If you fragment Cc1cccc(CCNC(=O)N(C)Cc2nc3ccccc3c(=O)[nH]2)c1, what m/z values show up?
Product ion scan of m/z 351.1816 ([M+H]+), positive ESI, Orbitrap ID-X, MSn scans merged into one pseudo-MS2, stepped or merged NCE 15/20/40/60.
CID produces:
147.0552: 999
190.0975: 750
44.0495: 339
92.0494: 232
65.0385: 201
130.0287: 121
120.0443: 83
104.0494: 68
216.0768: 68
75.0229: 58
130.0398: 55
129.0446: 42
